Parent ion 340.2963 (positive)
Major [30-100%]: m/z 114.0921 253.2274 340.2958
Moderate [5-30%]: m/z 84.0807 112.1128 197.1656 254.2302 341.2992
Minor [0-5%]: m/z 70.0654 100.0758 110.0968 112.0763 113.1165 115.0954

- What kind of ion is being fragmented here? [M+H]+
- Write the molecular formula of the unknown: C19H37N3O2
- Annotate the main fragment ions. 253.2274 C15H29N2O+; 197.1656 C11H21N2O+; 114.0921 C6H12NO+; 112.1128 C7H14N+; 100.0758 C5H10NO+; 84.0807 C5H10N+; 70.0654 C4H8N+
- Write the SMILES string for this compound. C1CN(CCN2CCC(NCC3CCOC3C(C)C)CC2)CCO1
- Instrument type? Bruker timsTOF Pro 2
- Collision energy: stepped 20/40/60 eV
- CCS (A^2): 190.7
